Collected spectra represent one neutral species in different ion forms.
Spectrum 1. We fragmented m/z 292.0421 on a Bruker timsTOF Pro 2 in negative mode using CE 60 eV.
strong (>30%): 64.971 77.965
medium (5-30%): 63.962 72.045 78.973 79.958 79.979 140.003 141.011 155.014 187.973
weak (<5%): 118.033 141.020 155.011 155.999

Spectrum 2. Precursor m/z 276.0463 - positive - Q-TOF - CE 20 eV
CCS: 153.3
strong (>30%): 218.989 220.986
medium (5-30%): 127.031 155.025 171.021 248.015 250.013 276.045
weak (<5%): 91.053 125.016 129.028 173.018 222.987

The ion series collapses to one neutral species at 293.0494 from 292.0421 as [M-H]-, 293.0496 from 276.0463 as [M+H-H2O]+.
formula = C11H16ClNO4S
fragments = from the [M+H-H2O]+ precursor, 248.015 C9H11ClNO3S+; 218.989 C8H8ClO3S+; 155.025 C8H8ClO+; 127.031 C7H8Cl+; 91.053 C7H7+
smiles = C(CO)CNS(=O)(=O)c1cc(Cl)c(C)cc1OC
